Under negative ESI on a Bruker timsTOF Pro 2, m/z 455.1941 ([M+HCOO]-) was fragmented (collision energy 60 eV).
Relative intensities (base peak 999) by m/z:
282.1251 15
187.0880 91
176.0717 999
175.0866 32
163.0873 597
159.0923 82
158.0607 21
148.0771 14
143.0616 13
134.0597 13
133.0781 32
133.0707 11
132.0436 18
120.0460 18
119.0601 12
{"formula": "C22H26N4O4", "smiles": "O=C(COc1cccc(N2CCCC2=O)c1)NCc1ccc(N2CCOCC2)nc1"}
